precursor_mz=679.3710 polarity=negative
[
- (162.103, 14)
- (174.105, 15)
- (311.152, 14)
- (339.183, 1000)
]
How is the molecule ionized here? [2M-H]-
Formula: C19H24N4O2
Predicted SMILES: CCOc1cccc(C(=O)N2CCC(c3n[nH]c(C4CC4)n3)CC2)c1
MS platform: Bruker timsTOF Pro 2
Which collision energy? 20/40/60 eV combined
Collision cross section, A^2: 266.9
